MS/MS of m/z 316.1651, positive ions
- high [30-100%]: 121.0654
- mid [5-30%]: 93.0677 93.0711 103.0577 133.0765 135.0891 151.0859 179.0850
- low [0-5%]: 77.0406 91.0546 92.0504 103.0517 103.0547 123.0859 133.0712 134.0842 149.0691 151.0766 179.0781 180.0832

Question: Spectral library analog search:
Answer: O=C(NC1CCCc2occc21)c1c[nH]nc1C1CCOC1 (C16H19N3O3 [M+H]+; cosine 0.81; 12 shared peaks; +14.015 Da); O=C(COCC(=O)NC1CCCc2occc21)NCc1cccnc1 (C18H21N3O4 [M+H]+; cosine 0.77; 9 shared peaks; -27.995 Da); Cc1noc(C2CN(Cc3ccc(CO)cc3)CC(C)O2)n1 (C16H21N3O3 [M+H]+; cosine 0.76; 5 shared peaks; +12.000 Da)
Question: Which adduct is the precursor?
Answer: [M+H]+
Question: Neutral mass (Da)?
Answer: 315.1583
Question: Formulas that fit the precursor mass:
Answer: C17H21N3O3 (-1.5 ppm), C11H22N7O2P (+1.8 ppm), C11H23F2N3O5 (-8.7 ppm), C9H26ClN7OS (-9.5 ppm); 33 CHNOPSFCl formulas within 10 ppm
Question: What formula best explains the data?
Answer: C17H21N3O3
Question: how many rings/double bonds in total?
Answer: 9
Question: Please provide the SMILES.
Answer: Cn1cc(C(=O)NC2CCCc3occc32)c(C2CCOC2)n1
Question: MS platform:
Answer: Bruker timsTOF Pro 2
Question: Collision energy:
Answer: 40 eV
Question: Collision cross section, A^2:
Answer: 176.0
